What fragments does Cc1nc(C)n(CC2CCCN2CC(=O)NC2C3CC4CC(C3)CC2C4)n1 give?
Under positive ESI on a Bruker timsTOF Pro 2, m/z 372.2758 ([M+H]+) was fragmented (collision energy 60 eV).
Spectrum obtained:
67.0545  2 C5H7+
77.0389  6 C6H5+
79.0546  15 C6H7+
81.0704  4 C6H9+
91.0546  4
93.0703  23 C7H9+
96.0811  23 C6H10N+
107.0861  19 C8H11+
112.0760  5 C6H10NO+
124.0758  2 C7H10NO+
135.1174  100 C10H15+
275.2120  2 C17H27N2O+
CCS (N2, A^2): 197.1
